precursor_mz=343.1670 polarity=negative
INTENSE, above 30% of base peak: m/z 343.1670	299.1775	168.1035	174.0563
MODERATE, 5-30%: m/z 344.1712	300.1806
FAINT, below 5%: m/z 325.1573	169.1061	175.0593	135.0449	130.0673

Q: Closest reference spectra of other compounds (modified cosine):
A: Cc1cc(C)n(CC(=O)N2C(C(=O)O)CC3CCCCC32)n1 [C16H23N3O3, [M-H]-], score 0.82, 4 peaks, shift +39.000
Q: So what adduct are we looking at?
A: [M-H]-
Q: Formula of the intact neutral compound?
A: C19H24N2O4
Q: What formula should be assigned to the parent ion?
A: C19H23N2O4-
Q: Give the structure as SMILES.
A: Cc1ccccc1C(=O)NCC(=O)N1C(C(=O)O)CC2CCCCC21
Q: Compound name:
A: 1-{2-[(2-methylphenyl)formamido]acetyl}-octahydro-1H-indole-2-carboxylic acid
Q: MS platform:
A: Bruker timsTOF Pro 2
Q: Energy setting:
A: 20 eV
Q: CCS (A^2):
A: 186.3
